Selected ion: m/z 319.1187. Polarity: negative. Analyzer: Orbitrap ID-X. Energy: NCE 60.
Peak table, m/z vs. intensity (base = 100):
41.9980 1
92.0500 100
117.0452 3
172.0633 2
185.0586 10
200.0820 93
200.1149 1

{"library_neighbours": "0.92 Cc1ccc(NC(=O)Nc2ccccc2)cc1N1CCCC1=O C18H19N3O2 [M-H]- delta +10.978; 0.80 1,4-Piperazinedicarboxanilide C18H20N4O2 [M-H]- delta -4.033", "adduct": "[M-H]-", "candidate_formulas": "C15H22F2O3S (+0.6 ppm), C8H22F2N6OS2 (-1.5 ppm), C16H15F3N4 (+3.4 ppm), C14H12N10 (+4.2 ppm), C18H16N4O2 (-4.2 ppm); 27 CHNOPSFCl formulas within 5 ppm", "formula": "C18H16N4O2", "rdbe": "13", "smiles": "c1(=O)ccc(-c2cccc(NC(=O)Nc3ccccc3)c2)nn1C"}
